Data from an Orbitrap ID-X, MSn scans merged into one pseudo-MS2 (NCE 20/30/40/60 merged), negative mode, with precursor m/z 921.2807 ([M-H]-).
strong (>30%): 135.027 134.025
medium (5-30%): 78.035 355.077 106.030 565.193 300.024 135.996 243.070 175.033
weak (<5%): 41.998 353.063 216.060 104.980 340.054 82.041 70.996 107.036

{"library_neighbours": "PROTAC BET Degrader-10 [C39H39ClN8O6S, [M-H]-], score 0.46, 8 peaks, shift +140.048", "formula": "C46H47ClN8O9S", "fragments": "135.996 C7H3ClN-; 41.998 CNO-", "groups": "amide; imide; aniline nitrogen; benzene ring; thiophene; aryl chloride", "smiles": "Cc1sc2c(c1C)C(c1ccc(Cl)cc1)=NC(CC(=O)Nc1ccc(OCCOCCOCCOCCNc3cccc4c3C(=O)N(C3CCC(=O)NC3=O)C4=O)cc1)c1nnc(C)n1-2"}
